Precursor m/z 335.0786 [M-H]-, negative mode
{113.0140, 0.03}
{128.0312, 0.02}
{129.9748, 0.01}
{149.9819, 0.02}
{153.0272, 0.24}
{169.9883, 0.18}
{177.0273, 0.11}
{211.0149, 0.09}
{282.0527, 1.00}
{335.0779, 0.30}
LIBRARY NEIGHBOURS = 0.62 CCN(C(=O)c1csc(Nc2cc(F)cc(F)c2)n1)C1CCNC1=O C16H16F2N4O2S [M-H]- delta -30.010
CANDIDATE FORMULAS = C15H14F2N4OS (+0.7 ppm), C10H17F4N2O4P (-1.0 ppm), C13H19F2N2O2PS (-4.2 ppm); 93 CHNOPSFCl formulas within 10 ppm
FORMULA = C15H14F2N4OS
SMILES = CCN(CCC#N)C(=O)c1csc(Nc2cc(F)cc(F)c2)n1
INSTRUMENT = Bruker timsTOF Pro 2
COLLISION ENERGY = 20/40/60 eV combined
CCS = 172.8
